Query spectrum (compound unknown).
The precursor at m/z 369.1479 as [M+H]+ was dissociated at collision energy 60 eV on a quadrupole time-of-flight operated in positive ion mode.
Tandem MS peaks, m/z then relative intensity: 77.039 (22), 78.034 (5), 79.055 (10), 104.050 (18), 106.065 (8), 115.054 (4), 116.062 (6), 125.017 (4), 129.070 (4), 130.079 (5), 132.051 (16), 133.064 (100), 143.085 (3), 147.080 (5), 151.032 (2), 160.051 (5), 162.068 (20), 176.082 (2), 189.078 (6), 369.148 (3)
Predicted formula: C20H21ClN4O. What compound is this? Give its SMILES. Cn1nnc2ccc(C(=O)N3CCC(C)(c4cccc(Cl)c4)CC3)cc21.
